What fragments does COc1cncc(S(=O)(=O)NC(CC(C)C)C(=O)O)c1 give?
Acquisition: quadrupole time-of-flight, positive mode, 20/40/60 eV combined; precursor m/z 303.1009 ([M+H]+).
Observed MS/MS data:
- s (>30%): 109.053 [C6H7NO+],257.096 [C11H17N2O3S+],303.102 [C12H19N2O5S+]
- m (5-30%): 108.045 [C6H6NO+],174.023 [C6H8NO3S+],189.034 [C6H9N2O3S+]
- w (<5%): 79.043 [C5H5N+],80.051 [C5H6N+],126.056,201.034 [C7H9N2O3S+]
CCS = 170.8
